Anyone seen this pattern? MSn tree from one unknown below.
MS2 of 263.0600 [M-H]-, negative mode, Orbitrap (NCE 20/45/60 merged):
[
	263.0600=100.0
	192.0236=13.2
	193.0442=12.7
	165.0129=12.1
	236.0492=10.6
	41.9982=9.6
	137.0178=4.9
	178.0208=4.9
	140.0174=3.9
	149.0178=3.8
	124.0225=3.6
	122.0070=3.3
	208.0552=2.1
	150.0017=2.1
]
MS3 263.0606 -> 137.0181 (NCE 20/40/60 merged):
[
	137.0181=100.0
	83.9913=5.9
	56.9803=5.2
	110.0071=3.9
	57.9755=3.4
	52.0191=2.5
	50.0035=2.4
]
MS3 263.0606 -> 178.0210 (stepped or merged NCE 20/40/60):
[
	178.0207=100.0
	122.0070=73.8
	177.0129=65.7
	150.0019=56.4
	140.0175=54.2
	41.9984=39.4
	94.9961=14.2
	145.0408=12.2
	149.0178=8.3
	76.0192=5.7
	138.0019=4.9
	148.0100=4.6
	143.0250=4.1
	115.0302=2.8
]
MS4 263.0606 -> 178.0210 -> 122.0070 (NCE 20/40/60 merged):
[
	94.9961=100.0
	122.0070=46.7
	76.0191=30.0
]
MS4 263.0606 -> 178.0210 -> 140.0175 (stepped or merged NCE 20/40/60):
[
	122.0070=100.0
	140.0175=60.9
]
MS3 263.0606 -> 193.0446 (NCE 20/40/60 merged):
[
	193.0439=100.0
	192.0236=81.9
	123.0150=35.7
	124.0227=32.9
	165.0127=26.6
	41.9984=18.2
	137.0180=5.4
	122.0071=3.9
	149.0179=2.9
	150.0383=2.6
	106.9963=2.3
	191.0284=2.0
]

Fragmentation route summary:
C11H11N4O2S- -(C3H5N2O)-> C8H6N2OS- -(C2N)-> C6H6NOS-
C11H11N4O2S- -(C2H2N2O)-> C9H9N2OS-
Question: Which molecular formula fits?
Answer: C11H12N4O2S
Question: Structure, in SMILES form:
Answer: NC(=O)CCNC(=O)c1ccc2nc(N)sc2c1
